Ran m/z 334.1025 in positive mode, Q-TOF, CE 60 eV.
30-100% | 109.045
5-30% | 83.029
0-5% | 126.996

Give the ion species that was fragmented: [M+H]+. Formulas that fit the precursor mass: C17H20NO2PS (0.0 ppm), C10H22Cl2FN5S (-1.4 ppm), C16H16FN3O2S (+1.5 ppm), C15H18ClF2NO3 (+2.7 ppm), C14H18F2NO4P (+3.2 ppm); 69 CHNOPSFCl formulas within 10 ppm. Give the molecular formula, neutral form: C16H16FN3O2S. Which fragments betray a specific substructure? 109.045 = fluorobenzyl. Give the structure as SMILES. CC(=O)Nc1nc(C(=O)N(Cc2ccc(F)cc2)C2CC2)cs1. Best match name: N-cyclopropyl-2-acetamido-N-[(4-fluorophenyl)methyl]-1,3-thiazole-4-carboxamide.
